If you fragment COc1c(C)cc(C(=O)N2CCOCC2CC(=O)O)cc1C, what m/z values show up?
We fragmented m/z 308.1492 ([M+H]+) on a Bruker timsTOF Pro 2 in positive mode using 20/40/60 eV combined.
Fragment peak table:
LARGE (above 30% of base peak) at m/z 163.0764 [C10H11O2+].
MEDIUM (5-30%) at m/z 105.0707 [C8H9+] 79.0551.
SMALL (below 5%) at m/z 120.0583 [C8H8O+] 103.0555 [C8H7+] 91.0550 [C7H7+] 77.0395 [C6H5+].
Collision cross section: 237.1
